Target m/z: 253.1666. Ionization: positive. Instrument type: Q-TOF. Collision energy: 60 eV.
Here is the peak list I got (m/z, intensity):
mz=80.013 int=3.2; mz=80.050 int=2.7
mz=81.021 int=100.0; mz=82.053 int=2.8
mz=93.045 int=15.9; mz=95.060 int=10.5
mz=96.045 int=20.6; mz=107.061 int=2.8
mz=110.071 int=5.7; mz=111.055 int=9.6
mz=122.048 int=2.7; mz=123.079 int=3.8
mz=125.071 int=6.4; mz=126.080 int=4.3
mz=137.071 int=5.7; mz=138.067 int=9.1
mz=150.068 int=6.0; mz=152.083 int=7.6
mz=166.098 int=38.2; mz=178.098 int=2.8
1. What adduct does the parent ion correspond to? [M+H]+
2. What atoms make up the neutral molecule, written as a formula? C12H20N4O2
3. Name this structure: 3-[(6-methoxy-2,5-dimethylpyrimidin-4-yl)amino]-2,2-dimethylpropanamide
4. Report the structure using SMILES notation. COc1nc(C)nc(NCC(C)(C)C(N)=O)c1C
